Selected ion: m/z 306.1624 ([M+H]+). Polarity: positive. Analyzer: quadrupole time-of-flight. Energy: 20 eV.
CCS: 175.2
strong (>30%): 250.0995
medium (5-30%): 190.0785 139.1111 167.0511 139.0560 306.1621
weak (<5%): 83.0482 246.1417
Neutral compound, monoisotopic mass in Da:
305.1540
Give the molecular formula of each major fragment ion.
250.0995 C12H13FN3O2+, 190.0785 C10H9FN3+, 167.0511 C9H8FO2+
The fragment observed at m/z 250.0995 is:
C12H13FN3O2+
Elemental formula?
C16H20FN3O2
IHD?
8
Which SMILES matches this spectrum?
COC(=O)C(Nc1cnn(C(C)(C)C)c1)c1ccc(F)cc1
